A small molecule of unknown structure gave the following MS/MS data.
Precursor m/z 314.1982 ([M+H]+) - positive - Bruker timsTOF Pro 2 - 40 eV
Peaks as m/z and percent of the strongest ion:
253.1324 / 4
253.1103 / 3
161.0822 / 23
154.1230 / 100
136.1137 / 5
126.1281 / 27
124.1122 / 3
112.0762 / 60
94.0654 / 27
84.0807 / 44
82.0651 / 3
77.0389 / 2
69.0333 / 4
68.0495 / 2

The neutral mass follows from [M+H]+ as 314.1982 - 1.0073 = 313.1909 Da.
Taking C17H23N5O from the 17 candidates at 10 ppm (+2.1 ppm error, RDBE 9).
Main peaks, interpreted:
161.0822 C8H9N4+, loss of C9H15NO
154.1230 C9H16NO+, loss of C8H8N4
136.1137 C9H14N+, loss of C8H10N4O
126.1281 C8H16N+, loss of C9H8N4O
112.0762 C6H10NO+, loss of C11H14N4
94.0654 C6H8N+, loss of C11H16N4O
84.0807 C5H10N+, loss of C12H14N4O; tetrahydropyridinium (piperidine type)
Parts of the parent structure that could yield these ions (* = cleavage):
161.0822 *Nc1cc(-c2ccncc2)n[nH]1
154.1230 *C(=O)C1CCN(C(C)C)CC1
126.1281 *C1CCN(C(C)C)CC1
112.0762 *C(=O)C1CCN(*)CC1
With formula C17H23N5O, the structure that explains the spectrum is CC(C)N1CCC(C(=O)Nc2cc(-c3ccncc3)n[nH]2)CC1.
